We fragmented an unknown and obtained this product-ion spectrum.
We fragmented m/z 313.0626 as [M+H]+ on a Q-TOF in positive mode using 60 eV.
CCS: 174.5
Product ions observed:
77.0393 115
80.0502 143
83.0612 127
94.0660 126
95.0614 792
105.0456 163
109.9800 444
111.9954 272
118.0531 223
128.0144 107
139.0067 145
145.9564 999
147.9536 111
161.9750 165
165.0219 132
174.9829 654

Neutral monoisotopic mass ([M+H]+): 313.0626 - 1.0073 = 312.0553 Da
Against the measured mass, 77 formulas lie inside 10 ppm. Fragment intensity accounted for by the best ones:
C8H11ClF2N6O3 +1.3 ppm, 91%
C13H14Cl2N4O +2.7 ppm, 98%
C12H14ClN4O2P +3.3 ppm, 98%
C11H10ClFN6O2 +4.9 ppm, 98%
Tied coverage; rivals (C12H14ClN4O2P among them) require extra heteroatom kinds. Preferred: C13H14Cl2N4O, +2.7 ppm, RDBE 8.
Breaking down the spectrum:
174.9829 C6H5Cl2N2+, loss of C7H10N2O
165.0219 C8H6ClN2+, loss of C5H9ClN2O
145.9564 C5H2Cl2N+, loss of C8H13N3O
118.0531 C7H6N2+, loss of C6H9Cl2N2O
111.9954 C5H3ClN+, loss of C8H12ClN3O
109.9800 C5HClN+, loss of C8H14ClN3O
105.0456 C6H5N2+, loss of C7H10Cl2N2O
95.0614 C5H7N2+, loss of C8H8Cl2N2O
80.0502 C5H6N+, loss of C8H9Cl2N3O
Annotation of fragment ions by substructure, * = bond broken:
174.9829 *C(*)Nc1ncc(Cl)cc1Cl
145.9564 *c1ncc(Cl)cc1Cl
95.0614 *C(*)c1cnn(C)c1
Hit: 3,5-dichloro-N-[(2R,3S)-2-(1-methyl-1H-pyrazol-4-yl)oxolan-3-yl]pyridin-2-amine, C13H14Cl2N4O, C1CC(Nc2ncc(Cl)cc2Cl)C(c2cnn(C)c2)O1
Configuration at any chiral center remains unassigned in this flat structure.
